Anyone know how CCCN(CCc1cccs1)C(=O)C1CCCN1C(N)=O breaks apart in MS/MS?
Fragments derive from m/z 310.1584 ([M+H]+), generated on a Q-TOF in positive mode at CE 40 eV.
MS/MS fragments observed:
S [over 30%] | 70.0664 [C4H8N+], 111.0270 [C6H7S+]
M [5 to 30%] | 72.0821 [C4H10N+], 77.0393, 113.0719 [C5H9N2O+], 170.1006 [C9H16NS+]
CCS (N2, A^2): 251.2
